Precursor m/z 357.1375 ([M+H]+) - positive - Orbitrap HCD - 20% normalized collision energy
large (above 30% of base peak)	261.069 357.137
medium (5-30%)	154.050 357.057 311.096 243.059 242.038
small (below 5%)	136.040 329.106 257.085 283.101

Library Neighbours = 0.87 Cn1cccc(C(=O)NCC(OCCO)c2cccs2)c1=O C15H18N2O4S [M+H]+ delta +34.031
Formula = C18H20N4O2S
